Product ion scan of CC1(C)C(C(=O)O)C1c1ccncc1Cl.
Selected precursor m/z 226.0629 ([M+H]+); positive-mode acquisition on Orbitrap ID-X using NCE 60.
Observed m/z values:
127.0180 66
130.0649 48
131.0727 21
132.0805 21
140.0259 37
146.0962 19
166.0416 100
180.0573 24
